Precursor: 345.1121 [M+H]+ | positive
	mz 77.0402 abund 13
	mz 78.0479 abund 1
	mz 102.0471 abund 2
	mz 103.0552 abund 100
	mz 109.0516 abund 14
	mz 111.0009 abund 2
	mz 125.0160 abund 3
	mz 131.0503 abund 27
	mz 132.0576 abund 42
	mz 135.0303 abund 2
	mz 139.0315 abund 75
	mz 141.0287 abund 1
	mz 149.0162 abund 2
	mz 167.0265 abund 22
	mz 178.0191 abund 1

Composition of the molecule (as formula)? C17H17ClN4O2
Formula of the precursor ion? C17H18ClN4O2+
Can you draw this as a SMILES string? c12cc(Cl)ccc1OCCC2C(=O)Nc1nn(C(C)C)cc1C#N
Library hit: 6-chloro-N-[4-cyano-1-(propan-2-yl)-1H-pyrazol-3-yl]-3,4-dihydro-2H-1-benzopyran-4-carboxamide
Instrument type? Bruker timsTOF Pro 2
CE: 60 eV
Collision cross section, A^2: 182.8
